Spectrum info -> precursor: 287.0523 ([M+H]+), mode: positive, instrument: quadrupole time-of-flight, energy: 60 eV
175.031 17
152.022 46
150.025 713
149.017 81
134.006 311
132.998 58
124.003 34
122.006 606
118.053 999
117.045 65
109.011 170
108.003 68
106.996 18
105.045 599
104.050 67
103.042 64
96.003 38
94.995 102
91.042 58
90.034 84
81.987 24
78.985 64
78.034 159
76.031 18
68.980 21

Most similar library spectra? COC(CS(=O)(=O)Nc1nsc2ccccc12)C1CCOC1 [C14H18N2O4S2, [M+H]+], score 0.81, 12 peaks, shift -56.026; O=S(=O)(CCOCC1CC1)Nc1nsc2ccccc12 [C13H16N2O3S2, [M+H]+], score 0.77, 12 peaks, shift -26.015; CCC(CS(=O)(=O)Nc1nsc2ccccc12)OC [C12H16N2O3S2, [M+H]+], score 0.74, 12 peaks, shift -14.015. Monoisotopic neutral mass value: 286.0446. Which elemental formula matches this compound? C11H14N2O3S2. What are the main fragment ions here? 150.025 C7H6N2S+; 149.017 C7H5N2S+; 134.006 C7H4NS+. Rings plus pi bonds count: 6. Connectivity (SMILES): c1ccc2snc(NS(=O)(=O)CC(C)OC)c2c1.
